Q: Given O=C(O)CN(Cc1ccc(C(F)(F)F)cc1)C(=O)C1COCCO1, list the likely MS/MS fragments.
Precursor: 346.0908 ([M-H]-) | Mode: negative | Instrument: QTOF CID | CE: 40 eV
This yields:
Tall at m/z 159.043.
Medium at m/z 145.027 153.052 168.062 194.041 199.025 202.049 214.048 215.056 225.040 230.079 240.065.
Short at m/z 94.030 164.030 170.022 198.055 220.057 222.054 238.048 239.056.
